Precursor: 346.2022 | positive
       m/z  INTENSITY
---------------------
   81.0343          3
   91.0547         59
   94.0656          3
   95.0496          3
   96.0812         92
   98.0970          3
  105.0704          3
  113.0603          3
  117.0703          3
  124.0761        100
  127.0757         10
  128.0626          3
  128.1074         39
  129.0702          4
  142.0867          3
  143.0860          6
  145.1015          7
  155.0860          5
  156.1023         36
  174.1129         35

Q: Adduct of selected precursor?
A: [M+H]+
Q: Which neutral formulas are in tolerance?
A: C15H30F3NO2S (0.0 ppm), C20H27NO4 (+2.7 ppm), C10H29Cl2N9 (+7.6 ppm), C18H26F3NO2 (+9.7 ppm); 28 CHNOPSFCl formulas within 10 ppm
Q: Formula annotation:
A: C20H27NO4
Q: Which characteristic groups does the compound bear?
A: carboxylic acid, amide, methoxy, benzene ring, piperidine
Q: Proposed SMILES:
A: COCC1(C(=O)O)CCCN(C(=O)CC2CC(c3ccccc3)C2)C1
Q: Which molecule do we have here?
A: 3-(methoxymethyl)-1-[2-(3-phenylcyclobutyl)acetyl]piperidine-3-carboxylic acid
Q: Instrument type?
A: Bruker timsTOF Pro 2
Q: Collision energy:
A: 40 eV
Q: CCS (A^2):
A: 187.3
